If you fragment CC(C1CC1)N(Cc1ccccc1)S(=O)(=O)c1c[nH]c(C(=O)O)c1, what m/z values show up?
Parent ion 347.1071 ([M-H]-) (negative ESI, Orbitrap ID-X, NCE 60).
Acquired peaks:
MZ Int.
63.9619 3.2
64.0187 7.8
65.0266 4.8
66.0343 21.1
68.0136 2.7
79.9568 4.5
81.0214 100.0
128.9884 62.8
